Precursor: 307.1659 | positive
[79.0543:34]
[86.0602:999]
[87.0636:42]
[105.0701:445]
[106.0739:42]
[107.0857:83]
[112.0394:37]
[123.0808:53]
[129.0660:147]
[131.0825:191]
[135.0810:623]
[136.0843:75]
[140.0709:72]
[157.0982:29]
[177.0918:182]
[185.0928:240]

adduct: [M+H]+
neutral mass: 306.1580
candidate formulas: C16H22N2O4 (+2.2 ppm), C19H21F3 (-3.0 ppm), C14H27O5P (-3.2 ppm), C11H22F4N2O3 (+6.4 ppm); 24 CHNOPSFCl formulas within 10 ppm
formula: C16H22N2O4
fragments: 135.0810 C9H11O+, 105.0701 C8H9+, 86.0602 C4H8NO+
smiles: Cc1cccc(OCCC(=O)N2CCOC(C(N)=O)C2)c1C
instrument: Bruker timsTOF Pro 2
collision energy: 40 eV
ccs: 174.4
